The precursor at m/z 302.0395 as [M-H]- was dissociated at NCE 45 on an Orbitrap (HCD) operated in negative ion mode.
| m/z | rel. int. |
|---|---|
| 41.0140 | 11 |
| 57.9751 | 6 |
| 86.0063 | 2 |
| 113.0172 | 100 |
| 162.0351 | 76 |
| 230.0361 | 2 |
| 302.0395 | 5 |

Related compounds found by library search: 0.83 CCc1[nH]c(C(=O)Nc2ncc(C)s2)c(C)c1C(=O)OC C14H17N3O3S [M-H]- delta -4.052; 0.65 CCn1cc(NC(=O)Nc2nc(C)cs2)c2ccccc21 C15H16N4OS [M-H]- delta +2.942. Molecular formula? C14H10FN3O2S. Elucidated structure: Cc1cnc(NC(=O)c2c[nH]c3c(F)cccc3c2=O)s1.
